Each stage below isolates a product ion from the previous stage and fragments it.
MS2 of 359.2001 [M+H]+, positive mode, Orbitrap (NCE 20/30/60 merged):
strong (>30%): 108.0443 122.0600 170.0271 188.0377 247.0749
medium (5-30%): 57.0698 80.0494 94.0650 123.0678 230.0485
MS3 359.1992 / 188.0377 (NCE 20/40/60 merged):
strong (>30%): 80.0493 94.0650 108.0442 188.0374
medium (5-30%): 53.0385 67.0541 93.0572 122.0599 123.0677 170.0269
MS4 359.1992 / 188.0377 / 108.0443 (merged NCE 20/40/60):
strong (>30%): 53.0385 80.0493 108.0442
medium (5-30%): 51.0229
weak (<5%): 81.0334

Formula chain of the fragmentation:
C17H31N2O4S+, minus C10H21NO gives C7H10NO3S+, minus CH4O2S gives C6H6NO+
- Which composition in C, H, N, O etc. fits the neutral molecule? C17H30N2O4S
- Putative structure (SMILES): CC(=O)N1CC2(C1)C(C(=O)NC(C)(C)CC(C)(C)C)CCS2(=O)=O
